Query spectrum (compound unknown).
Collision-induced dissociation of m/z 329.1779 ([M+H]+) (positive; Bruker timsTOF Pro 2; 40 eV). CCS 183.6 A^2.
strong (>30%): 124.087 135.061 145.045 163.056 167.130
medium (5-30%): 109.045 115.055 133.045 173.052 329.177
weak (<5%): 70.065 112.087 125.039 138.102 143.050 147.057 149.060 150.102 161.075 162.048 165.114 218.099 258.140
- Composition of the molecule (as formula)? C18H21FN4O
- Resolved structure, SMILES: CC(C)c1nnc2n1CCN(C(=O)C1CC1c1ccc(F)cc1)C2
- Can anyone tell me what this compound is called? 7-[2-(4-fluorophenyl)cyclopropanecarbonyl]-3-(propan-2-yl)-5H,6H,7H,8H-[1,2,4]triazolo[4,3-a]pyrazine
